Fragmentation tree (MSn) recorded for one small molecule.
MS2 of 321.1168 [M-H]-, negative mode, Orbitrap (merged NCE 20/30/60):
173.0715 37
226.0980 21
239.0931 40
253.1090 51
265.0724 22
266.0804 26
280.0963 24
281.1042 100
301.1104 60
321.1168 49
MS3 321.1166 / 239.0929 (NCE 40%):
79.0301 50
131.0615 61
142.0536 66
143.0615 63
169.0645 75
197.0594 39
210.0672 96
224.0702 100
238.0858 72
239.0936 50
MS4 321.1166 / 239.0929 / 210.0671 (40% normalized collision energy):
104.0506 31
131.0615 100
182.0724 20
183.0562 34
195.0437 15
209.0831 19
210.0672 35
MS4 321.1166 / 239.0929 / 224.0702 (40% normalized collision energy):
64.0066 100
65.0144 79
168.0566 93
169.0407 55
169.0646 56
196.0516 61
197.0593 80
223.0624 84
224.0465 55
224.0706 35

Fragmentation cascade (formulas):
C15H15F2N4O2-, minus C2H4F2O gives C13H11N4O-, minus CH3N gives C12H8N3O-
C15H15F2N4O2-, minus C2H4F2O gives C13H11N4O-, minus CH3 gives C12H8N4O-
FORMULA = C15H16F2N4O2
SMILES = CC(=O)Nc1cc(C(=O)Nc2cnn(C)c2C(F)F)ccc1C
NAME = N-[5-(difluoromethyl)-1-methyl-1H-pyrazol-4-yl]-3-acetamido-4-methylbenzamide
